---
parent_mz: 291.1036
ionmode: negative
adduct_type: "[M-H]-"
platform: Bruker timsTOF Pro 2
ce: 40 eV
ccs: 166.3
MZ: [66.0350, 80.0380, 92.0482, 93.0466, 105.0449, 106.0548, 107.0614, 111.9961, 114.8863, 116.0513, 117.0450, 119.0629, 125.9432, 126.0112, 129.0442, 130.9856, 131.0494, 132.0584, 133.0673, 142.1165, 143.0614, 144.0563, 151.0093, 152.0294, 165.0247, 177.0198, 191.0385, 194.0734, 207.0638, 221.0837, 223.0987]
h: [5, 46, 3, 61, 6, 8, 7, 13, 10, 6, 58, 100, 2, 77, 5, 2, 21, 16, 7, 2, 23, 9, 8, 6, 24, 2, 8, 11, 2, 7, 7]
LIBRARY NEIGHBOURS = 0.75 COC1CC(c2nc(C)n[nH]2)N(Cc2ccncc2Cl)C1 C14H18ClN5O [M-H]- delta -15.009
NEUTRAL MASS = 292.1091
CANDIDATE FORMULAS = C10H18FN4O3P (+2.8 ppm), C19H16O3 (+3.2 ppm), C6H19Cl2FN8 (+5.1 ppm), C14H17ClN4O (+6.1 ppm); 34 CHNOPSFCl formulas within 10 ppm
FORMULA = C14H17ClN4O
FRAGMENTS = 126.0112 C6H5ClN-, 117.0450 C7H5N2-, 93.0466 C5H5N2-
GROUPS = methoxy; tertiary amine; pyridine; pyrrolidine; imidazole; aryl chloride
NAME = 3-chloro-4-{[(4R)-2-(1H-imidazol-2-yl)-4-methoxypyrrolidin-1-yl]methyl}pyridine
SMILES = COC1CC(c2ncc[nH]2)N(Cc2ccncc2Cl)C1
